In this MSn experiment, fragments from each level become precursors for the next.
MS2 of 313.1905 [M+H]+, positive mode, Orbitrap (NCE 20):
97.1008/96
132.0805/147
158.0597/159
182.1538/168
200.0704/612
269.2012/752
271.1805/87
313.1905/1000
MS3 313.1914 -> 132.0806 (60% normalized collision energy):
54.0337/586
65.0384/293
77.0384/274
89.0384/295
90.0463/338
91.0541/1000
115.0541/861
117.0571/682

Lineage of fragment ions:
C19H25N2O2+ -(C10H15NO2)-> C9H10N+
- Which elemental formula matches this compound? C19H24N2O2
- Annotated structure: O=C(CCc1conc1-c1ccccc1)NCC1CCCCC1
- Record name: N-(CYCLOHEXYLMETHYL)-3-(3-PHENYL-1,2-OXAZOL-4-YL)PROPANAMIDE
